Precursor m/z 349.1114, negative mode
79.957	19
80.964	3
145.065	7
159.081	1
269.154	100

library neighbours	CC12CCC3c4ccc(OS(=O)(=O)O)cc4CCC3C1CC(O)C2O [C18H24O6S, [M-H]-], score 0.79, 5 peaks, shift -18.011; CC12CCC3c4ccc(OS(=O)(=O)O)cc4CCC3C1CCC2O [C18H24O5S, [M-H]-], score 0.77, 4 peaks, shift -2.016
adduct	[M-H]-
neutral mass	350.1188
candidate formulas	C18H22O5S (-0.3 ppm), C8H18ClF3N8O2 (-1.9 ppm), C10H17F2N8O2P (+1.9 ppm), C11H25ClFN2O5P (+3.7 ppm); 49 CHNOPSFCl formulas within 5 ppm
formula	C18H22O5S
fragments	269.154 C18H21O2-; 79.957 O3S-
class	Steroids and steroid derivatives / Sulfated steroids
smiles	CC12CCC3c4ccc(OS(=O)(=O)O)cc4CCC3C1CCC2=O
name	Estrone sulfate
main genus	Homo
instrument	Orbitrap ID-X
collision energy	60% (normalized)
